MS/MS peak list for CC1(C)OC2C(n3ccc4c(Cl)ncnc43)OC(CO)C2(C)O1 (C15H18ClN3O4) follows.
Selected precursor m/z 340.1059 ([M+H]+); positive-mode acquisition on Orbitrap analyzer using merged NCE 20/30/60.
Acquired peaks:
340.1060; 5 C15H19ClN3O4+ / 282.0643; 38 C12H13ClN3O3+ / 154.0167; 100 C6H5ClN3+ / 136.0506; 6 / 129.0547; 14 C6H9O3+ / 118.0399; 12 C6H4N3+ / 111.0441; 8 C6H7O2+ / 99.0440; 3 C5H7O2+ / 83.0490; 23 C5H7O+ / 55.0541; 16 C4H7+
